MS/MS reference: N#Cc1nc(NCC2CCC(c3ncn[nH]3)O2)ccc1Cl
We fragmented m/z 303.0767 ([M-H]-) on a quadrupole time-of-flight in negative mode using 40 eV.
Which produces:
# TALL [> 30 %]
152.002 / 108.057
# MEDIUM [5–30 %]
204.034 / 194.013 / 178.018 / 151.006 / 124.991 / 94.041
# SHORT [≤ 5 %]
176.002 / 166.018 / 136.991 / 96.020
CCS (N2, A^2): 168.2
